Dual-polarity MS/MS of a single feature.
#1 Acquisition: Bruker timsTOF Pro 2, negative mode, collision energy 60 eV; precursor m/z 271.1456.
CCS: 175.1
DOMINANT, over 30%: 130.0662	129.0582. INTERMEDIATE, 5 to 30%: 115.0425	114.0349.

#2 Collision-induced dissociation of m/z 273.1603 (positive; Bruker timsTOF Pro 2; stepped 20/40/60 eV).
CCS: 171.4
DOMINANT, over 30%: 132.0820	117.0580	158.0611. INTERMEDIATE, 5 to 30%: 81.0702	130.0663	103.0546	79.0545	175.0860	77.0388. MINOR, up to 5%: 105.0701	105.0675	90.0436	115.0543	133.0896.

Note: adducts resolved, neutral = 272.1529 from 271.1456 as [M-H]-; 272.1530 from 273.1603 as [M+H]+.
{"formula": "C16H20N2O2", "fragments": "from the [M+H]+ precursor, 158.0611 C10H8NO+, 132.0820 C9H10N+, 130.0663 C9H8N+, 117.0580 C8H7N+, 81.0702 C6H9+", "smiles": "Cc1ccc2[nH]c(C(=O)NC3CCC(O)CC3)cc2c1", "name": "N-(4-hydroxycyclohexyl)-5-methyl-1H-indole-2-carboxamide"}
